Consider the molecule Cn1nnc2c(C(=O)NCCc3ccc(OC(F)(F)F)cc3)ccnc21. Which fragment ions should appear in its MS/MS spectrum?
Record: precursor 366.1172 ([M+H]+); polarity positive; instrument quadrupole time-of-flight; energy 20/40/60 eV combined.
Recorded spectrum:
Ion m/z|height
77.039|0.11
78.035|0.10
103.055|0.45
123.061|0.07
149.041|0.03
161.047|0.18
189.053|0.87
348.107|0.09
366.118|1.00
